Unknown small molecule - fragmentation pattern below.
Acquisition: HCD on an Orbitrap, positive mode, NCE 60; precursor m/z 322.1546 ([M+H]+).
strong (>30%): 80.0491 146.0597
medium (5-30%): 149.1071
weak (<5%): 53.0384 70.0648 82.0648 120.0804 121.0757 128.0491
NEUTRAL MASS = 321.1477
PRECURSOR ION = C19H20N3O2+
FRAGMENTS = 149.1071 C9H13N2+, 146.0597 C9H8NO+, 80.0491 C5H6N+
DIAGNOSTIC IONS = 70.0648 = pyrrolinium (proline/pyrrolidine immonium)
FORMULA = C19H19N3O2
RDBE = 12
GROUPS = amide; benzene ring; pyridine; pyrrolidine
SMILES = c1ccn(CC(=O)N2CCC(Oc3ccc4ccccc4n3)C2)c1
